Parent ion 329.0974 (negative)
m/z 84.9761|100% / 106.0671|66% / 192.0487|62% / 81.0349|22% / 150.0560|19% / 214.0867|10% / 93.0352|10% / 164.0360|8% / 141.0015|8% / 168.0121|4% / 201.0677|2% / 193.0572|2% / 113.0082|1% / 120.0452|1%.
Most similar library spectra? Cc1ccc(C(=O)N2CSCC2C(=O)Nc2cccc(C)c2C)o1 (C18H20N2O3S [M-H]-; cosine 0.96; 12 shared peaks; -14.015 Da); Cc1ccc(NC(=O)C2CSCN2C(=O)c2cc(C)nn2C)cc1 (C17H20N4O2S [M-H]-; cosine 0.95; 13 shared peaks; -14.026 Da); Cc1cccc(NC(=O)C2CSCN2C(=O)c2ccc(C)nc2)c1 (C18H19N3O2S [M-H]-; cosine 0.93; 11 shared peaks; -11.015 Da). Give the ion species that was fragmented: [M-H]-. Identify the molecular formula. C17H18N2O3S. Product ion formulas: 192.0487 C10H10NOS-, 150.0560 C8H8NO2-, 106.0671 C7H8N-, 84.9761 C3HOS-, 81.0349 C5H5O-. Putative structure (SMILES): Cc1cccc(NC(=O)C2CSCN2C(=O)c2occc2C)c1. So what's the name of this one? 3-(3-methylfuran-2-carbonyl)-N-(3-methylphenyl)-1,3-thiazolidine-4-carboxamide. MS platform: Bruker timsTOF Pro 2. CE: 40 eV. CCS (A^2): 178.1.
